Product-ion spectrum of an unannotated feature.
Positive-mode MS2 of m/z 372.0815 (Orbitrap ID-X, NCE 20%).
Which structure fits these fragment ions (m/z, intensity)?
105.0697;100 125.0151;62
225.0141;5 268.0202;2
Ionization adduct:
[M+H]+
What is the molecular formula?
C20H18ClNO2S
Putative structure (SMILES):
CC(NC(=O)c1sccc1OCc1ccc(Cl)cc1)c1ccccc1
